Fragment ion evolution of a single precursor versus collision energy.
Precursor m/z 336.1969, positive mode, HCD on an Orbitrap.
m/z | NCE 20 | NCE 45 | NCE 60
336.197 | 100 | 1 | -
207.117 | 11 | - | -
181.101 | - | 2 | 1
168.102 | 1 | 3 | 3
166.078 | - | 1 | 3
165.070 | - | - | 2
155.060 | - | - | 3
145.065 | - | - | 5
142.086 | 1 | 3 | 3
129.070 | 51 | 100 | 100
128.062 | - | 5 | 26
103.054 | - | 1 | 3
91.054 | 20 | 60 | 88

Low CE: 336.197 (C22H26NO2+) most intense. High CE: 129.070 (C10H9+) most intense.
{"adduct": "[M+H]+", "formula": "C22H25NO2", "class": "Diphenylmethanes", "smiles": "O=C(O)C1CCCN(CCC=C(c2ccccc2)c2ccccc2)C1"}
